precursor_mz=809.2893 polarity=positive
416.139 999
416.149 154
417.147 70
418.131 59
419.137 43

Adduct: [2M+Na]+
Formula: C22H23N3O2S
Instrument: Bruker timsTOF Pro 2
Collision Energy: 20/40/60 eV combined
Ccs: 278.7
